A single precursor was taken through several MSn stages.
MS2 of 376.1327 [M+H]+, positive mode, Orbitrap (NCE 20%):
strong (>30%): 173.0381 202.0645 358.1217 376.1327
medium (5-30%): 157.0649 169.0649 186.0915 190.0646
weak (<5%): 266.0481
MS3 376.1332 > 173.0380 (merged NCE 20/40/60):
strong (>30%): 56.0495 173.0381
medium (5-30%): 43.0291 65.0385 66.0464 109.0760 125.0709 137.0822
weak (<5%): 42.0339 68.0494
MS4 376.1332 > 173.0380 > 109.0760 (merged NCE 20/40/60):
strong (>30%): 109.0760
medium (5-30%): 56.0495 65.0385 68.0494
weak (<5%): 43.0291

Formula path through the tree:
C18H22N3O4S+ -(C12H13NO2)-> C6H9N2O2S+ -(O2S)-> C6H9N2+
FORMULA: C18H21N3O4S
SMILES: Cc1nn(C)c(C)c1S(=O)(=O)N1CCC2(CC1)OC(=O)c1ccccc12
